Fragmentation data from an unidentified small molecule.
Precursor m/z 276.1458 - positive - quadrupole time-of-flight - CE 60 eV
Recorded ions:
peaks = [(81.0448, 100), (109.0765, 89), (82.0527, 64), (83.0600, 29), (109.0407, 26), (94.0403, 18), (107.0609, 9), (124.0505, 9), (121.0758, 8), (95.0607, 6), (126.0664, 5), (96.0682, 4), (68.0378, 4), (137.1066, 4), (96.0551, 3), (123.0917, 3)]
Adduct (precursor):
[M+H]+
Formula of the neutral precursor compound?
C13H17N5O2
Annotated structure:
Cn1cncc1C(=O)NC1CCCC1Oc1cn[nH]c1
